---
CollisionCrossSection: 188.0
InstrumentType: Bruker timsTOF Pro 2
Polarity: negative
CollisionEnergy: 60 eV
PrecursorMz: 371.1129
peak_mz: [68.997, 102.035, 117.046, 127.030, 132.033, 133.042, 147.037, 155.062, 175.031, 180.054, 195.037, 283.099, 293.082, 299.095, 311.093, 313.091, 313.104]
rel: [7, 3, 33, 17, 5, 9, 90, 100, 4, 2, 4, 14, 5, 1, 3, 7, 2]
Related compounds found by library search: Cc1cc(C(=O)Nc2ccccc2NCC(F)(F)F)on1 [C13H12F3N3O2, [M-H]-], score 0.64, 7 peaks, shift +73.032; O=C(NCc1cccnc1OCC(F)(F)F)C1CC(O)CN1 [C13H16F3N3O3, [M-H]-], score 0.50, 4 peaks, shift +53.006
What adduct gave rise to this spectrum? [M-H]-
Candidate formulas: C19H15F3N4O (+1.0 ppm), C11H22F2N6O2S2 (-3.2 ppm), C17H20F3N2O2P (-3.4 ppm), C8H17F5N6O5 (+5.7 ppm); 120 CHNOPSFCl formulas within 10 ppm
Which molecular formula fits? C19H15F3N4O
Functional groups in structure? amide, aniline nitrogen, benzene ring, pyrimidine, trifluoromethyl
Any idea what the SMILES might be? O=C(Nc1ccccc1NCC(F)(F)F)c1cnc(-c2ccccc2)nc1
